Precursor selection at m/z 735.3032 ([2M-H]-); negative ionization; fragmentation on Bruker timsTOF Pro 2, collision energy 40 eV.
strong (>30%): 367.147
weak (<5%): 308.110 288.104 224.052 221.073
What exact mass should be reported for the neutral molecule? 368.1548
Molecular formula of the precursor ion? C36H43F4N4O8-
Which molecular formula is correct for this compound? C18H22F2N2O4
How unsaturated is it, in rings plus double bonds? 8
Groups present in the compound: carboxylic acid; amide; benzene ring; aryl fluoride
Structure, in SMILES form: C(C)(=O)NC(CC(=O)NC1CCC(C(=O)O)CC1)c1ccc(F)cc1F
